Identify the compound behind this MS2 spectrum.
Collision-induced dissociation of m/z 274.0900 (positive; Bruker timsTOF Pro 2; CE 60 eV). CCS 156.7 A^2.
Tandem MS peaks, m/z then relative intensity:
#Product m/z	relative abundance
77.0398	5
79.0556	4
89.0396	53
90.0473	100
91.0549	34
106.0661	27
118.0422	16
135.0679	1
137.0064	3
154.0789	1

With [M+H]+ as the ion type, we get M = 274.0900 - 1.0073 = 273.0827.
Formula: C15H15NO2S, +1.4 ppm, RDBE 9 (one of 28 candidates at 10 ppm).
Which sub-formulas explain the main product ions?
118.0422 C8H6O+, loss of C7H10NOS
106.0661 C7H8N+, loss of C8H8O2S
91.0549 C7H7+, loss of C8H9NO2S; benzyl/tropylium
90.0473 C7H6+, loss of C8H10NO2S
89.0396 C7H5+, loss of C8H11NO2S
79.0556 C6H7+, loss of C9H9NO2S
77.0398 C6H5+, loss of C9H11NO2S; phenyl
Here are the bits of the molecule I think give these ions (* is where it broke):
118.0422 *Cc1ccc(C(*)=O)cc1
91.0549 *Cc1ccc(*)cc1
90.0473 *Cc1ccc(*)cc1
89.0396 *Cc1ccc(*)cc1
Solution: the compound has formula C15H15NO2S and SMILES c1(OC)cccc(SCc2ccc(C(N)=O)cc2)c1.
